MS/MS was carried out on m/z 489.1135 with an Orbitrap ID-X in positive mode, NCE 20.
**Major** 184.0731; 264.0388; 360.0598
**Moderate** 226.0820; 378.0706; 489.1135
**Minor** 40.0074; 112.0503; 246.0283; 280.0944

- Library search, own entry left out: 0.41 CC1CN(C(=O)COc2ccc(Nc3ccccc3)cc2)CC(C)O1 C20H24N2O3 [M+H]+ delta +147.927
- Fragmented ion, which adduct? [M]+
- Formula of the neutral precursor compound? C14H27N4O11P2+
- Parent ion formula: C14H27N4O11P2+
- Which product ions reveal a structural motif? 184.0731 = phosphocholine head group
- Structural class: Pyrimidine ribonucleotides
- SMILES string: C[N+](C)(C)CCOP(=O)(O)OP(=O)(O)OCC1OC(n2ccc(N)nc2=O)C(O)C1O
- Compound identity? CDP-choline
